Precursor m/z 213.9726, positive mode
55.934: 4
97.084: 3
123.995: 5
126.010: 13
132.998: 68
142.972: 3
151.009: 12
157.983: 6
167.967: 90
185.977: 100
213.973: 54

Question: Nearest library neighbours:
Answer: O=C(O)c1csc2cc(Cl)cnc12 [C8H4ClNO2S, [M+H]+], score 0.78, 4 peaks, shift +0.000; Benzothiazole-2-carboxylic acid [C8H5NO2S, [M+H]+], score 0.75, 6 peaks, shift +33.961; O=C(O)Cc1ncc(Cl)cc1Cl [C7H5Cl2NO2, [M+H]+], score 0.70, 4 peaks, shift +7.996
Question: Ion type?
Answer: [M+H]+
Question: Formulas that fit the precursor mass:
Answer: C8H4ClNO2S (+0.9 ppm), C7H4NO3PS (+1.8 ppm), C5H5ClFNO3S (-4.4 ppm)
Question: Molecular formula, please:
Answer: C8H4ClNO2S
Question: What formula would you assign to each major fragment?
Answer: 185.977 C7H5ClNOS+, 167.967 C7H3ClNS+, 151.009 C7H5NOS+, 132.998 C7H3NS+
Question: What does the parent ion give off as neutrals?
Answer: CO (carbon monoxide) to 185.977; CH2O2 (formic acid (or H2O + CO)) to 167.967
Question: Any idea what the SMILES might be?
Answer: O=C(O)c1nc2cc(Cl)ccc2s1
Question: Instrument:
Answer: Orbitrap ID-X
Question: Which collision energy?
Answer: NCE 45%
